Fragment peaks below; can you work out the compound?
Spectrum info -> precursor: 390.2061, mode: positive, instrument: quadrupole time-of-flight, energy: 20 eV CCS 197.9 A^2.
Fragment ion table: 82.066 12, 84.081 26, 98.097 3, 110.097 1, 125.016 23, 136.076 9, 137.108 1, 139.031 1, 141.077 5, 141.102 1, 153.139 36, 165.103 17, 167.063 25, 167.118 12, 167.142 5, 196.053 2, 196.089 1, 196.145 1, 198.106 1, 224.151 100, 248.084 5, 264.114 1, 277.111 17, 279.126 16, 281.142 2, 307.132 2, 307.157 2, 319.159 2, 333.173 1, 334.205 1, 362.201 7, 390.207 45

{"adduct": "[M+H]+", "fragments": "224.151 C10H18N5O+; 167.063 C10H12Cl+; 141.077 C5H9N4O+; 125.016 C7H6Cl+; 84.081 C5H10N+; 82.066 C5H8N+", "formula": "C20H28ClN5O", "groups": "amide; secondary amine; benzene ring; piperidine; aryl chloride", "smiles": "Cc1c(C(=O)N(C)C(c2ccccc2Cl)C(C)C)nnn1C1CCNCC1", "name": "N-[1-(2-chlorophenyl)-2-methylpropyl]-N,5-dimethyl-1-(piperidin-4-yl)-1H-1,2,3-triazole-4-carboxamide"}
